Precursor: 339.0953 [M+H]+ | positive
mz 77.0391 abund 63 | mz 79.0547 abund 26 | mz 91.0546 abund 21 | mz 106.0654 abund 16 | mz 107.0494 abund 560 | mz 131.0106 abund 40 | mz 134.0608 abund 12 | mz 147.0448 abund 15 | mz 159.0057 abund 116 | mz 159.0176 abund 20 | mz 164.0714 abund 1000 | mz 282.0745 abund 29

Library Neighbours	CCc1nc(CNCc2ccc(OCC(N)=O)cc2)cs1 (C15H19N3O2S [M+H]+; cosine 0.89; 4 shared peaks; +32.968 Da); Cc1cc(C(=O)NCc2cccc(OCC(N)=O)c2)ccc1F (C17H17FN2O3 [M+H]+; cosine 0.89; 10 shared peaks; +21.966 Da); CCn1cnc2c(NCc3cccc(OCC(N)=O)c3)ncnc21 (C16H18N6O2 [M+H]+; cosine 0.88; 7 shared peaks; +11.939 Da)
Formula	C16H13F3N2O3
Fragments	159.0057 C7H2F3O+; 131.0106 C6H2F3+; 107.0494 C7H7O+; 77.0391 C6H5+
Diagnostic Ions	91.0546 = benzyl/tropylium; 77.0391 = phenyl
Smiles	NC(=O)COc1cccc(CNC(=O)c2cc(F)c(F)c(F)c2)c1
Instrument	Bruker timsTOF Pro 2
Collision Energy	20/40/60 eV combined
Ccs	170.0
